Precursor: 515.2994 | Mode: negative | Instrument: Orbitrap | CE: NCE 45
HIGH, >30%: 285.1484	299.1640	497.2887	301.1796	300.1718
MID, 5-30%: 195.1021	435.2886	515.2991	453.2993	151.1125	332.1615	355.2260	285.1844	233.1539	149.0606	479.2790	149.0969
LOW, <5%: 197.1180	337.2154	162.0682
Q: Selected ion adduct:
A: [M-H]-
Q: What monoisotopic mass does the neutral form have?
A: 516.3087
Q: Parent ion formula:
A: C30H43O7-
Q: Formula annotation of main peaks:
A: 497.2887 C30H41O6-; 299.1640 C19H23O3-; 285.1484 C18H21O3-
Q: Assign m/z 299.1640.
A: C19H23O3-
Q: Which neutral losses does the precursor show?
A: H2O (water) to 497.2887
Q: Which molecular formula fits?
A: C30H44O7
Q: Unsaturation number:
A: 9
Q: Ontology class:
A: Triterpenoids
Q: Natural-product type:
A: Terpenoids; Triterpenoids; Lanostane, Tirucallane and Euphane triterpenoids
Q: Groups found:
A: carboxylic acid; ketone; alcohol; steroid-type tetracycle
Q: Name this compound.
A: Ganoderic acid A
Q: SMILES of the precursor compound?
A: CC(CC(=O)CC(C)C1CC(O)C2(C)C3=C(C(=O)CC12C)C1(C)CCC(=O)C(C)(C)C1CC3O)C(=O)O
